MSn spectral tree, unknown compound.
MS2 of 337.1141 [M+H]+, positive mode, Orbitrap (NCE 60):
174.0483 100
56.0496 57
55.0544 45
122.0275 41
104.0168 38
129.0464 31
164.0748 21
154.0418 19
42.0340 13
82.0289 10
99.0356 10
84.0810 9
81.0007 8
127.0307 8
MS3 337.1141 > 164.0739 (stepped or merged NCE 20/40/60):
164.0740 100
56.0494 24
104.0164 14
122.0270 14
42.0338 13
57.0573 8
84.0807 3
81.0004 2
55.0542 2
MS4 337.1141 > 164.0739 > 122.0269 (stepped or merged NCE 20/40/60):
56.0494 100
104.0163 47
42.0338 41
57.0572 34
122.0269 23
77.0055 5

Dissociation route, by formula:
C12H19F2N4O3S+ -(C6H5F2N3O)-> C6H14NO2S+ -(C3H6)-> C3H8NO2S+
FORMULA: C12H18F2N4O3S
SMILES: CC1CCN(C(=O)Nc2cnn(CC(F)F)c2)CCS1(=O)=O
NAME: N-[1-(2,2-difluoroethyl)-1H-pyrazol-4-yl]-7-methyl-1,1-dioxo-1lambda6,4-thiazepane-4-carboxamide
